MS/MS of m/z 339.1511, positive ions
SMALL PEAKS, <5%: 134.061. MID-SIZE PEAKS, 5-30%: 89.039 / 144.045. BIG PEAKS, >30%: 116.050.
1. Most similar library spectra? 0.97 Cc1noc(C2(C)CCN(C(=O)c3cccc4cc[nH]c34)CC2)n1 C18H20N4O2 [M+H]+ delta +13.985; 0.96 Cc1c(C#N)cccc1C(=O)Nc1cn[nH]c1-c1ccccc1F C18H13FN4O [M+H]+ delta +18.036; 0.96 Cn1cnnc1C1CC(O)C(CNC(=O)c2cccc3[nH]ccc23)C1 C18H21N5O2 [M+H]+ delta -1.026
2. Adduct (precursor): [M+H]+
3. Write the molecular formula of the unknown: C20H19FN2O2
4. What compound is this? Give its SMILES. O=C(c1cccc2cc[nH]c12)N1CCCC1COc1ccc(F)cc1
5. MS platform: Bruker timsTOF Pro 2
6. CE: 60 eV
7. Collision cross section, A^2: 181.7
